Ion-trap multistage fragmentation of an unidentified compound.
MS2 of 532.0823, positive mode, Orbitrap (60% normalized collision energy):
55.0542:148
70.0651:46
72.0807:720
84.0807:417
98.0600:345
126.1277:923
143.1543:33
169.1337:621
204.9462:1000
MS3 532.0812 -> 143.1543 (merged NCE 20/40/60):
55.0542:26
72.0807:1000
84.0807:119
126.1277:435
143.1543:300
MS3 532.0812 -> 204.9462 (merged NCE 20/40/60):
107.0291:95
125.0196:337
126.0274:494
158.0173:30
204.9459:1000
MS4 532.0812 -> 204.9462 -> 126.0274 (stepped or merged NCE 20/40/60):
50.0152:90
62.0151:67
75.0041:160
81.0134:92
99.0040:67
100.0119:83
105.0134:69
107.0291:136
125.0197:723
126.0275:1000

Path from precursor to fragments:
C20H25BrF2N5O3S+ -(C12H6BrF2N3O3S)-> C8H19N2+
C20H25BrF2N5O3S+ -(C13H21N5O3S)-> C7H4BrF2+ -(Br)-> C7H4F2+
ADDUCT: [M+H]+
FORMULA: C20H24BrF2N5O3S
CLASS: Thiazoles
SMILES: NC(=O)c1c(OCc2c(F)cc(Br)cc2F)nsc1NC(=O)NCCCCN1CCCC1
